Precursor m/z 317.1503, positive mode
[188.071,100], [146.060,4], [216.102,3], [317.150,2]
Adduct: [M+H]+
Formula: C17H20N2O4
Smiles: c12cc(C(=O)N3CCCC3C(=O)OC)ccc1N(C(C)=O)CC2
Name: methyl 1-(1-acetyl-2,3-dihydro-1H-indole-5-carbonyl)pyrrolidine-2-carboxylate
Instrument: Bruker timsTOF Pro 2
Collision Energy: 20 eV
Ccs: 175.5
